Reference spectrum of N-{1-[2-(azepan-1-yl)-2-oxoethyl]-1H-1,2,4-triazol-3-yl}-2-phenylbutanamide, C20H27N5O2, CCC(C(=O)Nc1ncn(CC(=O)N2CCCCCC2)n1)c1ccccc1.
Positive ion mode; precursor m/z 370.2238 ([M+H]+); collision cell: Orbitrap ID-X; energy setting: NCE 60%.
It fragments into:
Tall: m/z 98.0961 [C6H12N+] 91.0539 [C7H7+]
Medium: m/z 112.1117 [C7H14N+] 44.0493 [C2H6N+] 97.0505 [C3H5N4+] 58.0648 [C3H8N+] 100.1118 [C6H14N+] 55.0539 [C4H7+] 125.0452 [C4H5N4O+] 224.1510 [C10H18N5O+]
Short: m/z 140.1069 [C8H14NO+] 56.0492 [C3H6N+] 81.0695 [C6H9+]
